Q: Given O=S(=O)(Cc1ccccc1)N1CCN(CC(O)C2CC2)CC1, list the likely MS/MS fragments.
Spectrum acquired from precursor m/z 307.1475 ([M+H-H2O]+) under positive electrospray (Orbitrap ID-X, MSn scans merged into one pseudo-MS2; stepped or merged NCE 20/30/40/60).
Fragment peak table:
strong (>30%): 65.0385 [C5H5+] 91.0539 [C7H7+] 307.1477 [C16H23N2O2S+]
medium (5-30%): 58.0649 [C3H8N+] 67.0539 [C5H7+] 82.0647 [C5H8N+] 95.0726 [C6H9N+] 96.0805 [C6H10N+] 97.0756 [C5H9N2+] 106.0649 [C7H8N+] 107.0725 [C7H9N+] 243.1853
